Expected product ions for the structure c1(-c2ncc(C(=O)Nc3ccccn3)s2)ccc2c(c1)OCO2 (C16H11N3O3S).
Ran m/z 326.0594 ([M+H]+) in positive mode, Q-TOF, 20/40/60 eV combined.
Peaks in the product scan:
78.0339 ... 6 <C5H4N+>, 121.0397 ... 5 <C6H5N2O+>, 146.0241 ... 19, 147.0320 ... 54, 148.0223 ... 11 <C8H6NS+>, 174.0013 ... 3 <C9H4NOS+>, 176.0173 ... 6 <C9H6NOS+>, 204.0120 ... 100 <C10H6NO2S+>, 206.0276 ... 51 <C10H8NO2S+>, 232.0070 ... 44 <C11H6NO3S+>, 308.0491 ... 26 <C16H10N3O2S+>, 326.0603 ... 74 <C16H12N3O3S+>
Ion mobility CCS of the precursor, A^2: 176.8
